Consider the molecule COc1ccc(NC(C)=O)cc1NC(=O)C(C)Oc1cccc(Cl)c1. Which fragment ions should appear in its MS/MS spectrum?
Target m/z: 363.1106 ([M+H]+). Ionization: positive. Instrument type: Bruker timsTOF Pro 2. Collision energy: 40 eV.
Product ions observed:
INTENSE (30-100%): m/z 91.055 [C7H7+]	139.087 [C7H11N2O+]	155.026 [C8H8ClO+]	181.098 [C9H13N2O2+]
MODERATE (5-30%): m/z 107.061 [C6H7N2+]	108.045	108.069 [C6H8N2+]	111.000 [C6H4Cl+]	119.050 [C8H7O+]	120.057	123.056	124.064	127.032 [C7H8Cl+]	140.071	162.079 [C9H10N2O+]	163.087 [C9H11N2O+]	165.103 [C9H13N2O+]	166.075	178.074 [C9H10N2O2+]	193.098 [C10H13N2O2+]
CCS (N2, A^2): 188.8
